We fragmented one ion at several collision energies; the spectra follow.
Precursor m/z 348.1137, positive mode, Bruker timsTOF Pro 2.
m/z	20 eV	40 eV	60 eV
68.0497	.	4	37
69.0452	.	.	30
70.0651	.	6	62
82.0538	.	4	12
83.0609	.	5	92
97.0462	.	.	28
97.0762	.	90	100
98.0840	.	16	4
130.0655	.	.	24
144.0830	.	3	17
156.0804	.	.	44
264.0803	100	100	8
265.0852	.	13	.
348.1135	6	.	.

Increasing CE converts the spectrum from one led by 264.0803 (C12H14N3O2S+) to one led by 97.0762 (C5H9N2+).
What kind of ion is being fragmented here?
[M+H]+
Peak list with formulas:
264.0803 C12H14N3O2S+; 98.0840 C5H10N2+; 97.0762 C5H9N2+; 83.0609 C4H7N2+; 82.0538 C4H6N2+; 70.0651 C4H8N+; 69.0452 C3H5N2+; 68.0497 C4H6N+
Molecular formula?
C15H17N5O3S
Translate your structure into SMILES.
Cc1nc(CN2CCN(S(=O)(=O)c3cccc(C#N)c3)CC2)no1
